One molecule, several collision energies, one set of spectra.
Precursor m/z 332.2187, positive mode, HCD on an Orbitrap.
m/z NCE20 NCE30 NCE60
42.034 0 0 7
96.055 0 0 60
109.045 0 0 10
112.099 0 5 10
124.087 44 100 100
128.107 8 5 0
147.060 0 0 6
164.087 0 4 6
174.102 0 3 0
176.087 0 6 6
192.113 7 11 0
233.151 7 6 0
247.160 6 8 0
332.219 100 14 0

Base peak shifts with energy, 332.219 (C16H26N7O+) first, then 124.087 (C6H10N3+) at the top of the ramp.
ADDUCT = [M+H]+
FORMULA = C16H25N7O
SMILES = CCn1nc(C)c(CNCC2CCC(c3nc(C4CC4)n[nH]3)O2)n1
